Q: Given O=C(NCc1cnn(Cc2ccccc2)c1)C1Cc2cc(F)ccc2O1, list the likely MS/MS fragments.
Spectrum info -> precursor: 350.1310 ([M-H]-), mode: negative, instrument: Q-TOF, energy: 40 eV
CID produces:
# ABUNDANT, above 30% of base peak
137.040
# LESS ABUNDANT, 5-30%
135.025, 135.044, 162.036, 165.035, 199.086
# LOW ABUNDANCE, below 5%
109.045, 125.039, 163.020, 163.028, 181.051
Ion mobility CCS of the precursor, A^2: 186.5
